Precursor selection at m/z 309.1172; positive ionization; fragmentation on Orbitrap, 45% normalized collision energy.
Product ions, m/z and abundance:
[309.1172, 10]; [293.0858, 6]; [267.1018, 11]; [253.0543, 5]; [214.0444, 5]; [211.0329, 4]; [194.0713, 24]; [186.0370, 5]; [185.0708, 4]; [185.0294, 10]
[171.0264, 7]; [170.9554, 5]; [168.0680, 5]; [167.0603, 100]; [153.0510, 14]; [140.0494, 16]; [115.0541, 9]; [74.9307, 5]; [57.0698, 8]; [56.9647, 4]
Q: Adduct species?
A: [M+H]+
Q: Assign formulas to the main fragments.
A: 293.0858 C16H13N4S+; 253.0543 C13H9N4S+; 57.0698 C4H9+
Q: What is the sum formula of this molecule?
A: C17H16N4S
Q: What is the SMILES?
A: CC(C)(C)c1nnc2sc(-c3cccc4ccccc34)nn12
